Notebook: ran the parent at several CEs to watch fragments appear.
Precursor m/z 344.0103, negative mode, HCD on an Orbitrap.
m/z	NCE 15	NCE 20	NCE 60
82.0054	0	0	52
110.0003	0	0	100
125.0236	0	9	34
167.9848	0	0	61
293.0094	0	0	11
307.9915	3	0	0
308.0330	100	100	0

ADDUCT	[M+Cl]-
FRAGMENTS	308.0330 C14H11ClNO5-, 293.0094 C13H8ClNO5-
FORMULA	C14H12ClNO5
NAME	N-(3-chloro-4-methoxyphenyl)-5-methoxy-4-oxo-4H-pyran-2-carboxamide
SMILES	O(C)c1ccc(NC(=O)c2cc(=O)c(OC)co2)cc1Cl
